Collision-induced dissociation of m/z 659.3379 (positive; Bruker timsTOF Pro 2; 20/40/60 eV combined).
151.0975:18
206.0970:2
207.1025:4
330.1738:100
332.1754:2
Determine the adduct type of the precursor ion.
[2M+H]+
Mass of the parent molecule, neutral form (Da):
329.1652
Molecular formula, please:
C17H20FN5O
Predicted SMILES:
Cc1nnc2n1CC(C(=O)N1CCc3c(F)cccc3C1)N(C)C2
Proposed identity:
2-{3,7-dimethyl-5H,6H,7H,8H-[1,2,4]triazolo[4,3-a]pyrazine-6-carbonyl}-5-fluoro-1,2,3,4-tetrahydroisoquinoline
